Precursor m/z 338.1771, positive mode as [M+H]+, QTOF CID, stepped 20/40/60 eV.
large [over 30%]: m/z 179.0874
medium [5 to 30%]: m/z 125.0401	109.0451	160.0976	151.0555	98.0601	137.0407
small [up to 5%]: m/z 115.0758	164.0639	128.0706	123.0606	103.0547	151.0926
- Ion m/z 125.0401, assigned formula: C7H6FO+
- To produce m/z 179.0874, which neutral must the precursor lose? C7H13NO3
- Which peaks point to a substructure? 109.0451 = fluorobenzyl
- Top-ranked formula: C18H24FNO4
- Annotated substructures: amide, methoxy, benzene ring, aryl fluoride
- Propose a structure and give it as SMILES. COC1(C(=O)NC2CC(C)(C)Oc3cc(F)ccc32)CCOCC1
